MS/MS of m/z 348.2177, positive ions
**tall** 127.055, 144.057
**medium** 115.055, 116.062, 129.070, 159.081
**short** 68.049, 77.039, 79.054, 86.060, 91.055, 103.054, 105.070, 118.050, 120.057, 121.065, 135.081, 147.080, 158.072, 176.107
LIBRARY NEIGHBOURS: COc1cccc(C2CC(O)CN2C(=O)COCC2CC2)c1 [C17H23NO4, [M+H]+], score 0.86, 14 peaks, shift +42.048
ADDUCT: [M+H]+
NEUTRAL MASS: 347.2097
CANDIDATE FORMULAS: C21H25N5 (-1.6 ppm), C20H29NO4 (+2.2 ppm), C18H26FN5O (-4.9 ppm), C13H26FN7O3 (+6.6 ppm), C18H28F3NO2 (+9.2 ppm); 22 CHNOPSFCl formulas within 10 ppm
FORMULA: C20H29NO4
SMILES: COc1cccc(C2CC(O)CN2C(=O)COC2CCC(C)CC2)c1
NAME: 1-[4-hydroxy-2-(3-methoxyphenyl)pyrrolidin-1-yl]-2-[(4-methylcyclohexyl)oxy]ethan-1-one
INSTRUMENT: Bruker timsTOF Pro 2
COLLISION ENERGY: 60 eV
CCS: 187.6
